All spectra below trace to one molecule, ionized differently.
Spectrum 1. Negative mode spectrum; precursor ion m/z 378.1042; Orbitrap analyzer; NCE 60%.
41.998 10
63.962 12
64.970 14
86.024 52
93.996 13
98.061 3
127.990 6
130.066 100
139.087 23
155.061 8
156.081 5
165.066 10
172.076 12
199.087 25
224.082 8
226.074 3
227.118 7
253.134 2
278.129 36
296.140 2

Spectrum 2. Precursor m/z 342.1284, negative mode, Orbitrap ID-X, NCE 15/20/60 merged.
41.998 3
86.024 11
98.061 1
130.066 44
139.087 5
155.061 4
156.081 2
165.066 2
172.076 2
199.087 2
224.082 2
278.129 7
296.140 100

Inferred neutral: 343.1348 from 378.1042 as [M+Cl]-, 343.1357 from 342.1284 as [M-H]-
{"formula": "C18H21N3O2S", "fragments": "from the [M-H]- precursor, 296.140 C17H18N3O2-, 278.129 C17H16N3O-, 155.061 C10H7N2-, 139.087 C7H11N2O-, 130.066 C9H8N-", "smiles": "Cc1cccc2cc(C(=O)N3CSCC3C(=O)NCC3CC3)[nH]c12"}
